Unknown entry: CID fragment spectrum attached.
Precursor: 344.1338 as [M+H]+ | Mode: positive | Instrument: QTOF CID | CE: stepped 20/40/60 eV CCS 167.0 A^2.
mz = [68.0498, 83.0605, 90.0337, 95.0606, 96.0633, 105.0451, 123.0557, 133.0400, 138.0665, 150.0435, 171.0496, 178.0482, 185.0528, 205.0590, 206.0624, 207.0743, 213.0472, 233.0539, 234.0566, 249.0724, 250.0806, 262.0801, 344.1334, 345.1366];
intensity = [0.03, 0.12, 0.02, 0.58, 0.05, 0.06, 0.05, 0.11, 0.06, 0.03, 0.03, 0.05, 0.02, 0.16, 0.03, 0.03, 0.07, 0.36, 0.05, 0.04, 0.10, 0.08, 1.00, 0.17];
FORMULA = C14H16F3N5O2
SMILES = Cc1n[nH]cc1CNC(=O)NCc1ccnc(OCC(F)(F)F)c1
